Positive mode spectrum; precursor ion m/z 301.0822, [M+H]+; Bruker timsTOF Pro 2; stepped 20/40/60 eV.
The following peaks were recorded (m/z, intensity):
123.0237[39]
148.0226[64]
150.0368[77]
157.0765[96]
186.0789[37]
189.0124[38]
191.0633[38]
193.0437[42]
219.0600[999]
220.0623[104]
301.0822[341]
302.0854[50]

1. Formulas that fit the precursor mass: C13H14F2N2O2S (+1.7 ppm), C11H19F2O3PS (-3.8 ppm), C13H17O6P (-4.5 ppm), C15H15ClF2O2 (+6.9 ppm); 53 CHNOPSFCl formulas within 10 ppm
2. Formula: C13H14F2N2O2S
3. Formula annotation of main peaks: 191.0633 C10H11N2S+
4. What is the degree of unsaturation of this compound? 7
5. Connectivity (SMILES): Cc1ccc(-c2ccc(=O)n(CCOCC(F)F)n2)s1
